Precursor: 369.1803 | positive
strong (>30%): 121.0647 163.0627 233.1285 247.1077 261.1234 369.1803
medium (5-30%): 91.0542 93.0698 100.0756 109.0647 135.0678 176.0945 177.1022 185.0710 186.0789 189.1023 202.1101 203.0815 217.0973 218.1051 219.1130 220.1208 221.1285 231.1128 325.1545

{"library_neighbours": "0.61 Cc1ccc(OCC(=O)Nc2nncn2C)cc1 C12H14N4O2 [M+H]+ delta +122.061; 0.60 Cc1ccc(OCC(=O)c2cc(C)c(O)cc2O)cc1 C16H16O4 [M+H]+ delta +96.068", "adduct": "[M+H]+", "formula": "C21H24N2O4", "smiles": "O(CC(=O)Nc1ccc(N2CCCCC2=O)c(OC)c1)c1cccc(C)c1", "instrument": "Orbitrap ID-X", "collision_energy": "NCE 45%"}
